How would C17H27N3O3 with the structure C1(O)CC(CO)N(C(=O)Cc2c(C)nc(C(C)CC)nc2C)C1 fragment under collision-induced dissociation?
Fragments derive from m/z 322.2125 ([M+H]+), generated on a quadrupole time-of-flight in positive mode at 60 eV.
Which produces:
(149.108 | 100) C9H13N2+
(150.116 | 44) C9H14N2+
(163.124 | 41) C10H15N2+
(177.140 | 41) C11H17N2+
(94.066 | 32) C6H8N+
(148.100 | 30) C9H12N2+
(147.092 | 20) C9H11N2+
(175.087 | 18) C10H11N2O+
(135.093 | 18) C8H11N2+
(205.134 | 16) C12H17N2O+
(176.095 | 12) C10H12N2O+
(108.082 | 12) C7H10N+
